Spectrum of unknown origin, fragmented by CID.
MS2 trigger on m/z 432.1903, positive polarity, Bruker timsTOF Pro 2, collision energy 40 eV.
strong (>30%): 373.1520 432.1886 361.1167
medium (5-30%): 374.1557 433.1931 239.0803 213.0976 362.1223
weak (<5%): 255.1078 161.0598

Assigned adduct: [M+Na]+. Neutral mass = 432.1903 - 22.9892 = 409.2011 Da.
10 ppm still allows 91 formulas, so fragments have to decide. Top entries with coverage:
C21H32NO5P -1.8 ppm, 79%
C23H27N3O4 +2.3 ppm, 90%
C21H29F2N3OS +2.8 ppm, 87%
C14H32N7O3PS -3.5 ppm, 80%
Formula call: C23H27N3O4 | +2.3 ppm | RDBE 12
Identify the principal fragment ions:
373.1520 C21H22N2NaO3+, loss of C2H5NO
361.1167 C19H18N2NaO4+, loss of pyrrolidine (C4H9N)
239.0803 C12H12N2NaO2+, loss of C11H15NO2
Q: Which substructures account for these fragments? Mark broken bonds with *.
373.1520 *C(CC(=O)Nc1ccccc1C(=O)N1CCCC1)c1ccc(OC)cc1
361.1167 *C(=O)c1ccccc1NC(=O)CC(NC(C)=O)c1ccc(OC)cc1
239.0803 *C(=O)Nc1ccccc1C(=O)N1CCCC1
Spectrum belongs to 3-acetamido-3-(4-methoxyphenyl)-N-[2-(pyrrolidine-1-carbonyl)phenyl]propanamide (C23H27N3O4); structure given as c1cc(OC)ccc1C(CC(=O)Nc1ccccc1C(=O)N1CCCC1)NC(C)=O.
